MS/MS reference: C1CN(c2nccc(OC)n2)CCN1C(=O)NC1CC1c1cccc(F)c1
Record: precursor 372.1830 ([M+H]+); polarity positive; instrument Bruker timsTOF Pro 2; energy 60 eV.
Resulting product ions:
s over 30%: 109.040 [C5H5N2O+] / 152.082 [C7H10N3O+]
m 5 to 30%: 78.034 [C5H4N+] / 83.060 [C4H7N2+] / 95.061 [C5H7N2+] / 96.045 [C5H6NO+] / 124.087 [C6H10N3+] / 136.050 [C6H6N3O+] / 150.066 [C7H8N3O+] / 151.063 / 178.098 [C9H12N3O+] / 179.093
CCS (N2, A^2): 180.4
